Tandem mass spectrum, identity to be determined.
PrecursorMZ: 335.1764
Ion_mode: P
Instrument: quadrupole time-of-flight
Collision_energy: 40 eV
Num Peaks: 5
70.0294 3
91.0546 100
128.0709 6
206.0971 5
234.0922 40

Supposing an [M+H]+ ion, M works out to 335.1764 - 1.0073 = 334.1691 Da.
Note: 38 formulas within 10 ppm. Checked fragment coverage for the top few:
C21H22N2O2 +3.0 ppm, 100%
C11H20F2N8O2 +4.2 ppm, 100%
C13H26N4O4S +4.9 ppm, 100%
Result: C21H22N2O2 (+3.0 ppm, RDBE 12). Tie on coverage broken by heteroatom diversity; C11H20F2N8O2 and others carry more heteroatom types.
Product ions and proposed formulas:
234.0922 C16H12NO+, loss of C5H11NO
206.0971 C15H12N+, loss of C6H11NO2
128.0709 C6H10NO2+, loss of C15H13N
91.0546 C7H7+, loss of C14H16N2O2; benzyl/tropylium
Substructure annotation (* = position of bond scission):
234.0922 *C(=O)c1cn(Cc2ccccc2)c2ccccc12
206.0971 *c1cn(Cc2ccccc2)c2ccccc12
128.0709 *C(=O)N1CCOC(C)C1
91.0546 *Cc1ccccc1
These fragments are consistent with 1-benzyl-3-(2-methylmorpholine-4-carbonyl)-1H-indole, C21H22N2O2 (CC1CN(C(=O)c2cn(Cc3ccccc3)c3ccccc23)CCO1).
